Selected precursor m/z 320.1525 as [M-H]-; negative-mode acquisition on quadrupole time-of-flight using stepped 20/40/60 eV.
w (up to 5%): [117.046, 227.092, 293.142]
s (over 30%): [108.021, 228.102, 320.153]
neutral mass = 321.1590
candidate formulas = C10H21ClFN9 (+1.6 ppm), C7H22ClF2N9O (-1.9 ppm), C18H19N5O (+2.5 ppm), C10H23N7O3S (+4.6 ppm), C14H25ClFN3O2 (-6.7 ppm); 26 CHNOPSFCl formulas within 10 ppm
formula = C18H19N5O
precursor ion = C18H18N5O-
fragments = 228.102 C12H12N4O-, 108.021 C4H2N3O-
smiles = CN(C)c1cccc(C(=O)Nc2cnn(Cc3ccncc3)c2)c1
